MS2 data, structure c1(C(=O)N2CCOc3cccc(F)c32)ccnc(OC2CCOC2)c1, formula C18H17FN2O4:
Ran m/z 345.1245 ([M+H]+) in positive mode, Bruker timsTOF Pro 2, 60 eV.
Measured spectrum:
  Mz 66.0345, i 0.05
  Mz 67.0184, i 0.02
  Mz 71.0497, i 0.02
  Mz 77.0268, i 0.12
  Mz 94.0293, i 0.28
  Mz 95.0371, i 1.00
  Mz 122.0242, i 0.16
  Mz 138.0356, i 0.17
  Mz 152.0510, i 0.11
  Mz 153.0588, i 0.14
CCS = 177.2
